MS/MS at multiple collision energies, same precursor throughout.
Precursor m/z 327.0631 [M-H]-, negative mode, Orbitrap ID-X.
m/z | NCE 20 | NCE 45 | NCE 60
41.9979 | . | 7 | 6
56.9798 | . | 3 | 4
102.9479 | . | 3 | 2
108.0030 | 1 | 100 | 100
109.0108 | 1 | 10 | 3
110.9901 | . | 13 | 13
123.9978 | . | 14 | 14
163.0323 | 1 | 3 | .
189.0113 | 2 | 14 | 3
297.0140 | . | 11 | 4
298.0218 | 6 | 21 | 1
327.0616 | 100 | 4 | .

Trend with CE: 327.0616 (C17H15N2OS2-) dominant early, 108.0030 (C6H4S-) dominant late.
1. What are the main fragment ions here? 298.0218 C15H10N2OS2-; 297.0140 C15H9N2OS2-; 189.0113 C9H5N2OS-; 108.0030 C6H4S-
2. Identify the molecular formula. C17H16N2OS2
3. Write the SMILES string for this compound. CCSc1cccc(C(=O)Nc2ccc3nc(C)sc3c2)c1
